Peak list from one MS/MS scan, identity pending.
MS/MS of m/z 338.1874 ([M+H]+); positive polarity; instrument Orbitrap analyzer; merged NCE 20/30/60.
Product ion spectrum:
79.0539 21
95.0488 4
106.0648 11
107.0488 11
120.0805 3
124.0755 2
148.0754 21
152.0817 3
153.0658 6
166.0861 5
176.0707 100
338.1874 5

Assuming [M+H]+, subtracting the adduct gives 338.1874 - 1.0073 = 337.1801 Da for the neutral.
5 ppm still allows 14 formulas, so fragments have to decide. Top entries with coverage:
C17H24FN3O3 -0.1 ppm, 100%
C18H28NO3P -1.7 ppm, 95%
C20H23N3O2 +3.3 ppm, 100%
Candidate C20H23N3O2 preferred (+3.3 ppm, RDBE 11); candidates such as C17H24FN3O3 achieve the same coverage only with more heteroatom kinds.
Which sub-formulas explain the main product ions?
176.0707 C10H10NO2+, loss of C10H14N2
148.0754 C9H10NO+, loss of C11H14N2O
106.0648 C7H8N+, loss of C13H16N2O2
79.0539 C6H7+, loss of C14H17N3O2
Fragment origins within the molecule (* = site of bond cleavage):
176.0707 *C(=O)c1ccc(C)c(NC(C)=O)c1
148.0754 *c1ccc(C)c(NC(C)=O)c1
79.0539 *c1ccccc1
Output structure CC(=O)Nc1cc(C(=O)N2CCN(c3ccccc3)CC2)ccc1C, formula C20H23N3O2.
